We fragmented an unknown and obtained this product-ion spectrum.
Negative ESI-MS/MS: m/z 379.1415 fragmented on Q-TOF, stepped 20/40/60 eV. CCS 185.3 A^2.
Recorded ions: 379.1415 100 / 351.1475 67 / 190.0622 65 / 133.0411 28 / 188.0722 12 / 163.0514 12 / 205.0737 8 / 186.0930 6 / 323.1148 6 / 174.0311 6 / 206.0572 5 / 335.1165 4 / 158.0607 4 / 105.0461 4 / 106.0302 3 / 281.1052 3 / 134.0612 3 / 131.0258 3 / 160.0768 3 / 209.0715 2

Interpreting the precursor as [M-H]- gives M = 379.1415 + 1.0073, i.e. 380.1488 Da.
My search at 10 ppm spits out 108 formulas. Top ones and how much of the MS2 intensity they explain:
C20H20N4O4 +0.8 ppm, 100%
C16H24F3N2O3P +2.9 ppm, 100%
C15H21ClN8O2 +3.1 ppm, 99%
C18H25N2O5P -3.5 ppm, 100%
C14H21N8O3P +3.6 ppm, 100%
Rather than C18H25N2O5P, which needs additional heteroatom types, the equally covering C20H20N4O4 is selected (+0.8 ppm, RDBE 13).
Diagnostic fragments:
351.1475 C19H19N4O3-, loss of carbon monoxide (CO)
323.1148 C17H15N4O3-, loss of C3H4O
205.0737 C9H9N4O2-, loss of C11H10O2
190.0622 C9H8N3O2-, loss of C11H11NO2
188.0722 C11H10NO2-, loss of C9H9N3O2
Parts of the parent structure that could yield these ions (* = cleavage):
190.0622 *c1ccc2c(=O)n(C)c(=O)n(C)c2n1
188.0722 *C(=O)N1CCC(C)c2cccc(O)c21
The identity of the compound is CC1CCN(C(=O)c2ccc3c(=O)n(C)c(=O)n(C)c3n2)c2c(O)cccc21, formula C20H20N4O4.
